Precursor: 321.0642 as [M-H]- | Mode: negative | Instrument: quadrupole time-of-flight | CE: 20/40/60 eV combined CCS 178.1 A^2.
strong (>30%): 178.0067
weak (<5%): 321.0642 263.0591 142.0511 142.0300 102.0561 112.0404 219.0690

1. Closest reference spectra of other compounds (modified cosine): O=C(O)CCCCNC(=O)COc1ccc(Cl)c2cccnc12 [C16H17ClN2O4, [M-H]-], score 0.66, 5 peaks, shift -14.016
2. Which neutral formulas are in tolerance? C15H15ClN2O4 (-1.7 ppm), C10H12F2N4O6 (-3.1 ppm), C11H16FN2O6P (-4.7 ppm); 85 CHNOPSFCl formulas within 10 ppm
3. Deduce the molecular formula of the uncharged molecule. C15H15ClN2O4
4. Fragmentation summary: 178.0067 C9H5ClNO-
5. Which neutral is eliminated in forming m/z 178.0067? C6H9NO3
6. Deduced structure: CCC(NC(=O)COc1ccc(Cl)c2cccnc12)C(=O)O
